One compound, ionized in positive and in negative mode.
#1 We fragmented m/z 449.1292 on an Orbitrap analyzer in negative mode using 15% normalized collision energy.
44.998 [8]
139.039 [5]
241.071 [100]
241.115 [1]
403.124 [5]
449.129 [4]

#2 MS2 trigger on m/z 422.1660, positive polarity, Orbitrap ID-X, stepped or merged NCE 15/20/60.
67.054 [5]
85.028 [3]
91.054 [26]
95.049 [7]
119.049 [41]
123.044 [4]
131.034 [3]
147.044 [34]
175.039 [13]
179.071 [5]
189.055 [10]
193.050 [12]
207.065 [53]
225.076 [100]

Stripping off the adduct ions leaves 404.1310 from 449.1292 as [M+HCOO]-, 404.1322 from 422.1660 as [M+NH4]+.
Provide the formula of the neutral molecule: C17H24O11
Q: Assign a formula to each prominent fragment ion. from the [M+HCOO]- precursor, 403.124 C17H23O11-, 241.071 C11H13O6-, 139.039 C7H7O3-, 44.998 CHO2-
What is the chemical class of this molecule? Prenol lipids / Terpene glycosides
Structure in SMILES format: COC(=O)C1=COC(OC2OC(CO)C(O)C(O)C2O)C2C(CO)=CC(O)C12
Reported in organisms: Gardenia jasminoides, Mussaenda pubescens, Rothmannia macrophylla and others
